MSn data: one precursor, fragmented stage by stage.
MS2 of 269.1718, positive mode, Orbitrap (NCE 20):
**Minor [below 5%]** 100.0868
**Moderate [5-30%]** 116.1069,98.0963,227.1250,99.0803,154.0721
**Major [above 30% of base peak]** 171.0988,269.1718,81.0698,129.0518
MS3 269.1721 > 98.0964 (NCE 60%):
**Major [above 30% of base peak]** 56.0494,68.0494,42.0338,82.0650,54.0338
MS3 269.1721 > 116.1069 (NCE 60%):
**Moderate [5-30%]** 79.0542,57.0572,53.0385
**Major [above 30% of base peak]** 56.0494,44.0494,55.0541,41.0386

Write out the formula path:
C11H21N6O2+ -(C5H9N5O2)-> C6H12N+
C11H21N6O2+ -(C5H7N5O)-> C6H14NO+
{"adduct": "[M+H]+", "formula": "C11H20N6O2", "smiles": "C1CC(NC(=O)Nc2nnn(C(C)C)n2)C(CC)O1", "name": "rac-3-[(2R,3S)-2-ethyloxolan-3-yl]-1-[2-(propan-2-yl)-2H-1,2,3,4-tetrazol-5-yl]urea"}
